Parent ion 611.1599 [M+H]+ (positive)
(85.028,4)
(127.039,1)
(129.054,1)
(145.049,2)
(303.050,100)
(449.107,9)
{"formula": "C27H30O16", "np_class": "Shikimates and Phenylpropanoids; Flavonoids", "smiles": "CC1OC(Oc2cc(O)c3c(=O)c(OC4OC(CO)C(O)C(O)C4O)c(-c4ccc(O)cc4)oc3c2O)C(O)C(O)C1O", "name": "Sinocrassoside C1", "instrument": "Orbitrap ID-X", "collision_energy": "20% (normalized)"}
